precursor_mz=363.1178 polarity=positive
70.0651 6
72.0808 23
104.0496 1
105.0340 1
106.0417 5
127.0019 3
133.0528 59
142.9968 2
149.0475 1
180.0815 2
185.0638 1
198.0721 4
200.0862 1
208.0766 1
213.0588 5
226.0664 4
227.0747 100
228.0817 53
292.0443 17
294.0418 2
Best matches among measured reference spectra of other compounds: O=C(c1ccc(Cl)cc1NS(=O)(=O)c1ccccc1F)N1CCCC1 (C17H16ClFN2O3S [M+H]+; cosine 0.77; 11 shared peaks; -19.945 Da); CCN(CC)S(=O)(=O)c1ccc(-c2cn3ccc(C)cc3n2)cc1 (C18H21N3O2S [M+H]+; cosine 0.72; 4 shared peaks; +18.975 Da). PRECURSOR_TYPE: [M+H]+. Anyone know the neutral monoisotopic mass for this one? 362.1100. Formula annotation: C18H19FN2O3S. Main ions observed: 292.0443 C14H11FNO3S+, 72.0808 C4H10N+, 70.0651 C4H8N+. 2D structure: Cc1cccc(NS(=O)(=O)c2ccccc2F)c1C(=O)N1CCCC1. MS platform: Bruker timsTOF Pro 2. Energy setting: 40 eV. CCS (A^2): 176.0.
